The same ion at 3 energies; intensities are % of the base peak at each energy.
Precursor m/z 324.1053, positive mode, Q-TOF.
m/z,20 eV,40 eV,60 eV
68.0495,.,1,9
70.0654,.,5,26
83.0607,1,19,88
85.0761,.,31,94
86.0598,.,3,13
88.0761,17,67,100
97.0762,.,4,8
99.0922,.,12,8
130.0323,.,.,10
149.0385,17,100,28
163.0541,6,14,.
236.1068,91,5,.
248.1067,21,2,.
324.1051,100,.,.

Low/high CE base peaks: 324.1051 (C11H22N3O4S2+) / 88.0761 (C4H10NO+).
- Which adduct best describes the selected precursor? [M+H]+
- Assign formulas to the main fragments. 248.1067 C9H18N3O3S+; 236.1068 C8H18N3O3S+; 163.0541 C5H11N2O2S+; 149.0385 C4H9N2O2S+; 99.0922 C5H11N2+; 88.0761 C4H10NO+; 86.0598 C4H8NO+; 85.0761 C4H9N2+
- Elemental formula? C11H21N3O4S2
- Compound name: 2-(methylsulfanyl)-1-[4-(morpholine-4-sulfonyl)piperazin-1-yl]ethan-1-one
- Can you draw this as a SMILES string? C1CN(S(=O)(=O)N2CCN(C(=O)CSC)CC2)CCO1
